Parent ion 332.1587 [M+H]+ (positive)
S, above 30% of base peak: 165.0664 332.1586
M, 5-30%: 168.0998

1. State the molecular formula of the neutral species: C15H20F3N3O2
2. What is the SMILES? COc1ncc(C)cc1NC(=O)N1CCC(C(F)(F)F)C1(C)C
3. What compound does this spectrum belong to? N-(2-methoxy-5-methylpyridin-3-yl)-2,2-dimethyl-3-(trifluoromethyl)pyrrolidine-1-carboxamide
4. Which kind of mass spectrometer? Bruker timsTOF Pro 2
5. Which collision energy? 20 eV
6. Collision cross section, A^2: 179.0
